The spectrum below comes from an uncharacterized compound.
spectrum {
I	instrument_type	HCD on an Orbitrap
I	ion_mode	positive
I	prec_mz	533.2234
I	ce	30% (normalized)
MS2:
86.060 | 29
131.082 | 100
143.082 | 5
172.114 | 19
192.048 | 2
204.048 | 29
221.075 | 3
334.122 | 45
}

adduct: [M+H]+
neutral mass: 532.2156
formula: C26H33FN4O5S
rdbe: 12
groups: amide, phenol, alcohol, benzene ring, pyrrolidine, thiazole
smiles: Cc1ncsc1-c1ccc(CNC(=O)C2CC(O)CN2C(=O)C(NC(=O)C2(F)CC2)C(C)(C)C)c(O)c1
